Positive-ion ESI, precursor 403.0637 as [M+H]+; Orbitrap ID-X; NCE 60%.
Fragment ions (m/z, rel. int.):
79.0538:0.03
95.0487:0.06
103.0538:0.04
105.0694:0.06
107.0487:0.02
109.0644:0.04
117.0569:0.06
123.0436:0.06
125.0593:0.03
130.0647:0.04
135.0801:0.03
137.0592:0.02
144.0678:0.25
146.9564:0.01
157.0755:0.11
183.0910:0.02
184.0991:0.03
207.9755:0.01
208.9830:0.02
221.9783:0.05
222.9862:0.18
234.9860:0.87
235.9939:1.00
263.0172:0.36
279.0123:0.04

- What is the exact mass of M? 402.0579
- What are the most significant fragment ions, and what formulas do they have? 263.0172 C12H12BrN2+, 235.9939 C10H9BrN2+, 234.9860 C10H8BrN2+, 222.9862 C9H8BrN2+, 157.0755 C10H9N2+, 144.0678 C9H8N2+, 123.0436 C7H7O2+, 105.0694 C8H9+
- What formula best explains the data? C19H19BrN2O3
- Structure, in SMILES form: COc1ccc(OCC(O)Cn2cnc(-c3ccc(Br)cc3)c2)cc1
